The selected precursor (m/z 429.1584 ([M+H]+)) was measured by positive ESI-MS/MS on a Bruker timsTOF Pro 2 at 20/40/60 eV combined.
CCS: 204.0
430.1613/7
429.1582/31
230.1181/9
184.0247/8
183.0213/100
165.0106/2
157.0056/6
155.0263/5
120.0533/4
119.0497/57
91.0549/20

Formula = C23H25ClN2O4
Fragments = 183.0213 C9H8ClO2+; 119.0497 C8H7O+; 91.0549 C7H7+
Smiles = Cc1ccc(C(=O)N2CCCC(C(=O)NCc3cc(Cl)c4c(c3)OCCO4)C2)cc1
